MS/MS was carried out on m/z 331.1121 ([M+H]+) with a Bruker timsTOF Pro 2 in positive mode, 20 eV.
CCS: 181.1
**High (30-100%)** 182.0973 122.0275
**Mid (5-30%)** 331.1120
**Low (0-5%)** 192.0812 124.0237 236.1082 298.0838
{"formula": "C17H18N2O3S", "fragments": "192.0812 C14H10N+, 182.0973 C13H12N+, 122.0275 C3H8NO2S+", "groups": "amide, sulfonamide, benzene ring", "smiles": "CC(NS(C)(=O)=O)C(=O)Nc1ccc2c(c1)Cc1ccccc1-2"}
